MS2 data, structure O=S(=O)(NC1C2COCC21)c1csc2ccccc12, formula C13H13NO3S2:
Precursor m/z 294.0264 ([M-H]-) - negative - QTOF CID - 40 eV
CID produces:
strong (>30%): 133.0117 [C8H5S-]
medium (5-30%): 173.0432 196.9738 [C8H5O2S2-] 264.0154 [C12H10NO2S2-]
weak (<5%): 158.0075 200.0538
CCS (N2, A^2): 172.4
